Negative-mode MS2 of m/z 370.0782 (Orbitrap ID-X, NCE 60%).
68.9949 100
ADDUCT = [M-H]-
CANDIDATE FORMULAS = C17H11F6N3 (-0.6 ppm), C16H13N5O6 (-3.0 ppm), C13H20Cl2F5NO (+3.4 ppm), C10H17F4NO9 (+4.1 ppm); 63 CHNOPSFCl formulas within 5 ppm
FORMULA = C17H11F6N3
SMILES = FC(F)(F)C1(C(F)(F)F)N=C(c2ccccc2)NC(c2ccccc2)=N1
